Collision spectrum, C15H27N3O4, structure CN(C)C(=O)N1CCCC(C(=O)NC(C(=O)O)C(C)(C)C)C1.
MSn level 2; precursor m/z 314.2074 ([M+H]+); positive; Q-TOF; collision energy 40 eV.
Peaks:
strong (>30%): 86.0970 183.1135 128.0714 112.0764 84.0814 223.1442
medium (5-30%): 155.0823 110.0605 197.1657 94.0658 155.1187 72.0448 156.0652 137.0716 138.0556 130.0875
